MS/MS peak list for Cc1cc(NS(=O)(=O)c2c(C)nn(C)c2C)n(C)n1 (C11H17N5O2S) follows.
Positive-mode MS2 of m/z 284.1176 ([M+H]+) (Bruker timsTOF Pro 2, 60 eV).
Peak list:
m/z: 66.034 Int.: 3 (C4H4N+)
m/z: 69.045 Int.: 5
m/z: 83.061 Int.: 33 (C4H7N2+)
m/z: 93.046 Int.: 5 (C5H5N2+)
m/z: 109.077 Int.: 3 (C6H9N2+)
m/z: 110.072 Int.: 100 (C5H8N3+)
m/z: 111.093 Int.: 6 (C6H11N2+)
CCS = 163.3
